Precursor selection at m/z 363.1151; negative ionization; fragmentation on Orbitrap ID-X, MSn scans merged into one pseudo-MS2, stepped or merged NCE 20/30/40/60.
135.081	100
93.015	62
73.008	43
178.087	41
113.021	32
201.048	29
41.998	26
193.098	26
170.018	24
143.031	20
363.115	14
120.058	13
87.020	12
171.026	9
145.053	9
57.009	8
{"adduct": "[M-H]-", "neutral_mass": "364.1235", "formula": "C18H18F2N2O4", "fragments": "135.081 C9H11O-, 93.015 C6H2F-, 73.008 C6H-", "diagnostic_ions": "41.998 = cyanate", "class": "Benzene and substituted derivatives / Phenylacetamides", "groups": "amide; phenol; alcohol; benzene ring; aryl fluoride", "smiles": "CCc1c(C(=O)NNC(=O)C(O)c2cc(F)cc(F)c2)ccc(O)c1C"}
